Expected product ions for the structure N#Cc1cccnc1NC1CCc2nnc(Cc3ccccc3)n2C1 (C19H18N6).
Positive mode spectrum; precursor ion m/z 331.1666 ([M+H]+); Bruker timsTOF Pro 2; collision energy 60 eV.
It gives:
158.0717 831 [C9H8N3+]
157.0637 226 [C9H7N3+]
144.0559 343 [C8H6N3+]
134.0712 1000 [C7H8N3+]
132.0564 479 [C7H6N3+]
120.0557 260 [C6H6N3+]
105.0448 438 [C6H5N2+]
103.0292 717 [C6H3N2+]
91.0543 860 [C7H7+]
80.0489 241 [C5H6N+]
78.0334 395 [C5H4N+]
77.0380 267 [C6H5+]
Collision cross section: 181.3
